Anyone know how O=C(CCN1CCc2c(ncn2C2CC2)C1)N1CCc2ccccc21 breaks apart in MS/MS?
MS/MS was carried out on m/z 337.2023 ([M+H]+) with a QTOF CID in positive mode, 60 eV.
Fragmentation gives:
mass=91.055, height=10 <C7H7+>; mass=94.053, height=30 <C5H6N2+>; mass=118.066, height=16 <C8H8N+>; mass=119.063, height=12 <C7H7N2+>; mass=120.080, height=31 <C8H10N+>; mass=128.050, height=20 <C9H6N+>; mass=132.081, height=58 <C9H10N+>; mass=135.092, height=100 <C8H11N2+>; mass=146.061, height=16 <C9H8NO+>; mass=147.093, height=11 <C9H11N2+>; mass=174.092, height=8 <C11H12NO+>; mass=176.118, height=18 <C10H14N3+>.
CCS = 187.8
